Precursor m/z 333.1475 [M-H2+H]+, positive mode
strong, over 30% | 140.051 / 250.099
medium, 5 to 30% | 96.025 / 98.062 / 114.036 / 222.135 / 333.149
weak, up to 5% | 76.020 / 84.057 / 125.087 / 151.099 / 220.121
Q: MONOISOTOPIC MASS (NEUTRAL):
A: 334.1554
Q: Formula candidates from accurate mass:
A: C15H19FN6O2 (+1.6 ppm), C20H24F2S (-2.4 ppm), C14H26F4O2S (-9.2 ppm); 47 CHNOPSFCl formulas within 10 ppm
Q: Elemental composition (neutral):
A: C15H19FN6O2
Q: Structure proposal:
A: Cc1nnc2n1CC(C(=O)NCCOc1ncccc1F)N(C)C2
Q: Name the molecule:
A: N-{2-[(3-fluoropyridin-2-yl)oxy]ethyl}-3,7-dimethyl-5H,6H,7H,8H-[1,2,4]triazolo[4,3-a]pyrazine-6-carboxamide
Q: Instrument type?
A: Bruker timsTOF Pro 2
Q: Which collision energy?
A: stepped 20/40/60 eV
Q: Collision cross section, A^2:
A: 168.9
